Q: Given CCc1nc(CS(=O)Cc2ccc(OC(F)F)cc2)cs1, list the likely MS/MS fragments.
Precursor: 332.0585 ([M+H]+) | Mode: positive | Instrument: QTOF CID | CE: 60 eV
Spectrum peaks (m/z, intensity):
MZ;intensity
70.9951;3
77.0390;7
107.0494;100
112.0217;5
126.0378;3
127.0454;23
157.0465;3
CCS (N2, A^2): 161.8
